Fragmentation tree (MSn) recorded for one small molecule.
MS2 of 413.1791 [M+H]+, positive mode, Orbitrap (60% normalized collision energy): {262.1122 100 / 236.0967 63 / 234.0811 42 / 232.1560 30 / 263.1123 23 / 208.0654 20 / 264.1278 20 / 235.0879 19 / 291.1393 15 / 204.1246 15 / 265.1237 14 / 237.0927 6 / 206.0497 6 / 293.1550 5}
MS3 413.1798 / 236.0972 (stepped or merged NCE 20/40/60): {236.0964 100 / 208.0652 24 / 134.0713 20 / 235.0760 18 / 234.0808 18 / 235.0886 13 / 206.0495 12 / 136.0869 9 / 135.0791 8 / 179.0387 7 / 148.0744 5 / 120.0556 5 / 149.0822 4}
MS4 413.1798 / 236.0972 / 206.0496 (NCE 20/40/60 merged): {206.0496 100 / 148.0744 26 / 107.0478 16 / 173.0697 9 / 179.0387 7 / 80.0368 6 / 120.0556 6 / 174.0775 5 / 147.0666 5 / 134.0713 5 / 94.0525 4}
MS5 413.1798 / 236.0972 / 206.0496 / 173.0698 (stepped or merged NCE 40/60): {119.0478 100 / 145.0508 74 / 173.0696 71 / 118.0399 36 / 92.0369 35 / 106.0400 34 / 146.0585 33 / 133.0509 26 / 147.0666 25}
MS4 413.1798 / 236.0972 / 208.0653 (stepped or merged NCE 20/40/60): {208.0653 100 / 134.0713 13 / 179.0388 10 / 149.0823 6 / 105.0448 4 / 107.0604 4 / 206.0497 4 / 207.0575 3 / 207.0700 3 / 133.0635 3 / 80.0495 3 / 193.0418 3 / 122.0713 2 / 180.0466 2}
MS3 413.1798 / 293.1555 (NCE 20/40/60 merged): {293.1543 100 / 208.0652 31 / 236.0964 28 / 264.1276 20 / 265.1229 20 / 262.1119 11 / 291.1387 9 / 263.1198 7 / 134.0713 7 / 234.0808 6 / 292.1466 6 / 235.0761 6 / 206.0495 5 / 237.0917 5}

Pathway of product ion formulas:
C17H29N6O2S2+, minus C7H15NO2S gives C10H14N5S+, minus C2H6 gives C8H8N5S+, minus HS gives C8H7N5+
C17H29N6O2S2+, minus C7H15NO2S gives C10H14N5S+, minus C2H4 gives C8H10N5S+
C17H29N6O2S2+, minus C4H8O2S gives C13H21N6S+
Formula: C17H28N6O2S2
Class: Organosulfur compounds > Thioethers > Aryl thioethers
Smiles: CCCCS(=O)(=O)N1CCc2c(c(-c3nnc(SCC)n3CC)nn2C)C1
